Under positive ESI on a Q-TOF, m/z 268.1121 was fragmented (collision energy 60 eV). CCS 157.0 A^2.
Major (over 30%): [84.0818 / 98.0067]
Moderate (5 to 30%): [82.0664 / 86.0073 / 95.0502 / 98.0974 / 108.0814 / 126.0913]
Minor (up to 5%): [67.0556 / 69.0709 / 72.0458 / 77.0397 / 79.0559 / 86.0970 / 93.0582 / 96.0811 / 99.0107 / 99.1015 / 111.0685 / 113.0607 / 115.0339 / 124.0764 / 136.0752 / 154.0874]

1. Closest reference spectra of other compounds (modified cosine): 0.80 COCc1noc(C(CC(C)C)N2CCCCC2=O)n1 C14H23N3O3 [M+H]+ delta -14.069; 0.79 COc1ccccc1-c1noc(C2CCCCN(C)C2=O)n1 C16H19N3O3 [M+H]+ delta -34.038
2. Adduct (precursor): [M+H]+
3. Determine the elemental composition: C12H17N3O2S
4. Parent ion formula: C12H18N3O2S+
5. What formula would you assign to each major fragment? 126.0913 C7H12NO+, 108.0814 C7H10N+, 98.0974 C6H12N+, 98.0067 C4H4NS+, 95.0502 C6H7O+, 86.0073 C3H4NS+, 84.0818 C5H10N+, 82.0664 C5H8N+
6. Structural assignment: CN1CCCCC(C(=O)NCc2nccs2)C1=O
